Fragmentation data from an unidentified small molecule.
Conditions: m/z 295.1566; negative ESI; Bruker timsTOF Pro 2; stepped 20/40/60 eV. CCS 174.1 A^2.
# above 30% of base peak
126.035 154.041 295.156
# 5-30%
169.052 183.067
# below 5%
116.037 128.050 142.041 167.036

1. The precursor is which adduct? [M-H]-
2. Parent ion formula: C17H19N4O-
3. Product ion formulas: 183.067 C10H7N4-, 169.052 C9H5N4-, 167.036 C9H3N4-, 154.041 C9H4N3-
4. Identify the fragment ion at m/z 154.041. C9H4N3-
5. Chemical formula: C17H20N4O
6. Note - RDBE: 10
7. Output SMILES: N#Cc1nnc2ccccc2c1NCC1(O)CCCCCC1
